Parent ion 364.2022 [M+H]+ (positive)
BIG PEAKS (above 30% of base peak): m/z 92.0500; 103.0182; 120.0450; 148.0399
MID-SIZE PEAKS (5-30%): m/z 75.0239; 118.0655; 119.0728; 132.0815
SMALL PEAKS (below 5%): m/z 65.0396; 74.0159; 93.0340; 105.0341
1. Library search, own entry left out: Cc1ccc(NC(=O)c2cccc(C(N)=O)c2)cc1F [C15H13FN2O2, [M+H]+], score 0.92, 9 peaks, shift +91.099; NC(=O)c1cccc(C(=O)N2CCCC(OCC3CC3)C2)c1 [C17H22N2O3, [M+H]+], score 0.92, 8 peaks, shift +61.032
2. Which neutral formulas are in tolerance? C13H27FN7O2P (+0.4 ppm), C22H25N3O2 (+0.7 ppm), C15H30N3O5P (+7.2 ppm); 42 CHNOPSFCl formulas within 10 ppm
3. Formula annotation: C22H25N3O2
4. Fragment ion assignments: 148.0399 C8H6NO2+, 120.0450 C7H6NO+, 103.0182 C7H3O+, 92.0500 C6H6N+, 75.0239 C6H3+
5. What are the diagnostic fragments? 105.0341 = benzoyl
6. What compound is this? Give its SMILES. NC(=O)c1cccc(C(=O)N2CCC(CN3CCc4ccccc43)CC2)c1
7. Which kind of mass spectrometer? Bruker timsTOF Pro 2
8. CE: 60 eV
9. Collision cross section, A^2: 183.5
